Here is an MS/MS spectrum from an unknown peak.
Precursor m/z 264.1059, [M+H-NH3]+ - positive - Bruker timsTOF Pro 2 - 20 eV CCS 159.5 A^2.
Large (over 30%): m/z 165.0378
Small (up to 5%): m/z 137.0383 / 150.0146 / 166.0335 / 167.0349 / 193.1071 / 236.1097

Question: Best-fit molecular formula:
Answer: C14H20N2O2S
Question: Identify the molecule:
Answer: 3-methyl-2-{[2-methyl-5-(methylsulfanyl)phenyl]formamido}butanamide
Question: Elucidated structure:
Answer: O=C(NC(C(N)=O)C(C)C)c1cc(SC)ccc1C
